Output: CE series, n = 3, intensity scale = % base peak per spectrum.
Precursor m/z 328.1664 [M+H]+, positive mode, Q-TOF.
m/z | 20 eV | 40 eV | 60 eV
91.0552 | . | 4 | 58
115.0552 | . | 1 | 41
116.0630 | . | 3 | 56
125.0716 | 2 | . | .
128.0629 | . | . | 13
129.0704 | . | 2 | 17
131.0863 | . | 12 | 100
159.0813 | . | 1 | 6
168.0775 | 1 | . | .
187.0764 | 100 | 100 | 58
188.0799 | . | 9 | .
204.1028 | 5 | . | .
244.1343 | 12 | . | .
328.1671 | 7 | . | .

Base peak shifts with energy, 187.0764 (C12H11O2+) first, then 131.0863 (C10H11+) at the top of the ramp.
What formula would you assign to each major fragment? 244.1343 C15H18NO2+, 187.0764 C12H11O2+, 131.0863 C10H11+, 129.0704 C10H9+, 128.0629 C10H8+, 116.0630 C9H8+, 115.0552 C9H7+
Give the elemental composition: C18H21N3O3
Write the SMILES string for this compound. Cc1noc(C(C)(C)NC(=O)c2oc3c(C)ccc(C)c3c2C)n1
